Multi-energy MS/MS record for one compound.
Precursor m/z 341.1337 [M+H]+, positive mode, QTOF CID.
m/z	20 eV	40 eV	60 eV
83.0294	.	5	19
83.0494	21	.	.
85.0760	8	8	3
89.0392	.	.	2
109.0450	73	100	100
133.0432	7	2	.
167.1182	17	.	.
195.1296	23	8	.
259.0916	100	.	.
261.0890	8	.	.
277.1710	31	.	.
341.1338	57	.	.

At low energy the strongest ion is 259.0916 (C11H16FN2O2S+), but at high energy 109.0450 (C7H6F+) outgrows it.
- MS2 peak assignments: 259.0916 C11H16FN2O2S+, 167.1182 C9H15N2O+, 109.0450 C7H6F+, 83.0494 C5H7O+
- Composition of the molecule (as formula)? C16H21FN2O3S
- Assigned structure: c1c(F)cccc1CS(=O)(=O)N1CCN(C(=O)C2CCC2)CC1
- Best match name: 1-cyclobutanecarbonyl-4-[(3-fluorophenyl)methanesulfonyl]piperazine
